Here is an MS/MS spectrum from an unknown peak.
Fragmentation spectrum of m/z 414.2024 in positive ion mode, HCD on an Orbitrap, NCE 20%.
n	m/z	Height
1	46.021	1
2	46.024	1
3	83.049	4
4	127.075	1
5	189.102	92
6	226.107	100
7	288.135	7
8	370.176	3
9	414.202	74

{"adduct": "[M+H]+", "formula": "C22H27N3O5", "groups": "amide, lactam, benzene ring, piperidine", "smiles": "CC(=O)N1CCc2cc(N3CC(C(=O)N4CCC5(CC4)OCCO5)CC3=O)ccc21", "name": "1-(1-ACETYL-2,3-DIHYDRO-1H-INDOL-5-YL)-4-{1,4-DIOXA-8-AZASPIRO[4.5]DECANE-8-CARBONYL}PYRROLIDIN-2-ONE"}
